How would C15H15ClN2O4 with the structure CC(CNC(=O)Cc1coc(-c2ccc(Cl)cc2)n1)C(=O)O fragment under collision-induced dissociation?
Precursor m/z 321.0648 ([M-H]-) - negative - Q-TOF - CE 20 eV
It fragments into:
102.056 100 = C4H8NO2-,
218.001 3 = C11H5ClNO2-,
235.028 53 = C11H8ClN2O2-,
303.055 8 = C15H12ClN2O3-,
321.064 97 = C15H14ClN2O4-
CCS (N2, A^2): 244.0
